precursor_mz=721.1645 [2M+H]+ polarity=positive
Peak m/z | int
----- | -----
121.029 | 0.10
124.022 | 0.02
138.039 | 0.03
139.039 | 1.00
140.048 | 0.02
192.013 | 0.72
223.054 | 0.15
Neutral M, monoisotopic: 360.0780. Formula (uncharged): C17H16N2O5S. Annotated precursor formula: C34H33N4O10S2+. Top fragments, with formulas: 223.054 C10H11N2O2S+, 192.013 C9H6NO2S+, 139.039 C7H7O3+. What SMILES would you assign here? Cc1oc(CN(C)C(=O)c2ccc3c(c2)NC(=O)CS3)cc1C(=O)O. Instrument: Bruker timsTOF Pro 2. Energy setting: 60 eV. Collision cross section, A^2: 250.4.
